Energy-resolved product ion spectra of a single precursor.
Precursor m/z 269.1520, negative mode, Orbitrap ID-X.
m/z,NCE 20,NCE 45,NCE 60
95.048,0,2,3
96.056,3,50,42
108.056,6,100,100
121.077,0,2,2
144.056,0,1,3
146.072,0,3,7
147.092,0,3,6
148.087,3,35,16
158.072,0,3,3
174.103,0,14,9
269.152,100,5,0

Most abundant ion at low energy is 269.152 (C14H17N6-); at high energy it is 108.056 (C5H6N3-).
{"adduct": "[M-H]-", "formula": "C14H18N6", "smiles": "Cc1nc(C2CN(c3ncnc4c3CCCC4)C2)n[nH]1"}
